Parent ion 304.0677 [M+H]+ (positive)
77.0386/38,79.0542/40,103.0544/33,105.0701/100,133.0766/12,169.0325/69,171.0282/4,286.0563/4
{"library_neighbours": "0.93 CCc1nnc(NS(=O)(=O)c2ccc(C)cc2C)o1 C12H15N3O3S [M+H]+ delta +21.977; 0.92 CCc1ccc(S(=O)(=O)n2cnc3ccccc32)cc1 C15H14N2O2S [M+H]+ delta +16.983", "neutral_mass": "303.0599", "formula": "C12H17NO4S2", "fragments": "286.0563 C12H16NO3S2+, 169.0325 C8H9O2S+, 105.0701 C8H9+, 103.0544 C8H7+, 79.0542 C6H7+, 77.0386 C6H5+", "neutral_losses": "H2O (water) to 286.0563", "smiles": "CCc1ccc(S(=O)(=O)NC2CCS(=O)(=O)C2)cc1", "instrument": "Bruker timsTOF Pro 2", "collision_energy": "stepped 20/40/60 eV", "ccs": "165.5"}
